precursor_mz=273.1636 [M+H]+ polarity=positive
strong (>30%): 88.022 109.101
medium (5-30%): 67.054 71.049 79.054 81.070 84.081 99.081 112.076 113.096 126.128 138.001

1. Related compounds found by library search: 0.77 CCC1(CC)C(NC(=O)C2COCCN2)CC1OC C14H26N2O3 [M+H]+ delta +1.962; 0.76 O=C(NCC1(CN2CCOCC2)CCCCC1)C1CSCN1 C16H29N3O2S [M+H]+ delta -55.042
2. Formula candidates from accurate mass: C13H21F5 (-0.1 ppm), C13H24N2O2S (+1.7 ppm), C10H23ClF2N4 (-5.9 ppm), C14H25O3P (+8.1 ppm); 12 CHNOPSFCl formulas within 10 ppm
3. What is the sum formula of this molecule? C13H24N2O2S
4. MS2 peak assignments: 112.076 C6H10NO+; 109.101 C8H13+; 88.022 C3H6NS+; 81.070 C6H9+; 67.054 C5H7+
5. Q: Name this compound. N-(2,2-diethyl-3-methoxycyclobutyl)-1,3-thiazolidine-4-carboxamide
6. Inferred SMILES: CCC1(CC)C(NC(=O)C2CSCN2)CC1OC
7. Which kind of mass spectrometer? Bruker timsTOF Pro 2
8. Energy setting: 40 eV
9. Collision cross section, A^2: 162.8
